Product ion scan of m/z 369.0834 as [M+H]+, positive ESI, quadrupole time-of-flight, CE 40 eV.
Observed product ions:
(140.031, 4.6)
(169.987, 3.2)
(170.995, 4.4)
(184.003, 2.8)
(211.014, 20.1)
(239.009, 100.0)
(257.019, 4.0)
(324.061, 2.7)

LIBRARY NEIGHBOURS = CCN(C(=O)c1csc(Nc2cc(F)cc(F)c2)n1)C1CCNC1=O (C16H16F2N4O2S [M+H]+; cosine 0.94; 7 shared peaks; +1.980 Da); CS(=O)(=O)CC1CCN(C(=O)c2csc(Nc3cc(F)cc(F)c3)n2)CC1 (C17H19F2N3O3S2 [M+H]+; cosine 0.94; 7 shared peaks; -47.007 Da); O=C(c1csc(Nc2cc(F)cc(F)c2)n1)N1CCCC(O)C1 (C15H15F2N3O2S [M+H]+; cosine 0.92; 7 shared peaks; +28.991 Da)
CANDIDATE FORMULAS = C16H20Cl2F2O3 (+1.0 ppm), C15H14F2N4O3S (+1.8 ppm), C13H21Cl2F3O4 (-2.1 ppm), C9H23Cl2FN6S2 (-6.9 ppm); 158 CHNOPSFCl formulas within 10 ppm
FORMULA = C15H14F2N4O3S
FRAGMENTS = 239.009 C10H5F2N2OS+
GROUPS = amide; aniline nitrogen; benzene ring; morpholine; thiazole; aryl fluoride
SMILES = NC(=O)C1CN(C(=O)c2csc(Nc3cc(F)cc(F)c3)n2)CCO1
